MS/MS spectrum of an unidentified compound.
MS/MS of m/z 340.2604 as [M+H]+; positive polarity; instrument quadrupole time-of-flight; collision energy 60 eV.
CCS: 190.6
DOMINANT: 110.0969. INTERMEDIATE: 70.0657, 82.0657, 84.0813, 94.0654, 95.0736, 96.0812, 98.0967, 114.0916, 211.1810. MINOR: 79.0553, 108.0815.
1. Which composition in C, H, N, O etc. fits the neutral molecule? C18H33N3O3
2. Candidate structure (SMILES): C(NC(=O)C(C)(C)C)C1CCCN(CC(=O)NC2CCOCC2)C1
